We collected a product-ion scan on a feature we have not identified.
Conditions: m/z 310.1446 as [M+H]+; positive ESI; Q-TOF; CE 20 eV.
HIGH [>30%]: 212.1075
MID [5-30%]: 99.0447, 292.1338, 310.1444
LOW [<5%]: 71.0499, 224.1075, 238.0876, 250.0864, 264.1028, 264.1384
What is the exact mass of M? 309.1365
Write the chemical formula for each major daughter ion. 292.1338 C19H18NO2+; 212.1075 C14H14NO+; 99.0447 C5H7O2+; 71.0499 C4H7O+
What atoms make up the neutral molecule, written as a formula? C19H19NO3
double_bond_equivalents: 11
What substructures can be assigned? amide, benzene ring
Proper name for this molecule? N-[3-(2,3-dihydro-1-benzofuran-5-yl)phenyl]oxolane-3-carboxamide
Predicted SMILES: O=C(Nc1cccc(-c2ccc3c(c2)CCO3)c1)C1CCOC1
